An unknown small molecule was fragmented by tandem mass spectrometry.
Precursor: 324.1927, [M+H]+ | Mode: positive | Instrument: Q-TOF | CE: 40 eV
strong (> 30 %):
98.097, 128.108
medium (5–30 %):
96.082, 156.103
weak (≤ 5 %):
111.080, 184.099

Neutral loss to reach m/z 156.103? C8H12N2O2
Elemental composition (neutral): C16H25N3O4
Rings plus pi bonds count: 6
Contained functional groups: amide, lactam, methoxy
Propose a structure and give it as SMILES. COC1CCCCN(CC(=O)NCCc2c(C)noc2C)C1=O
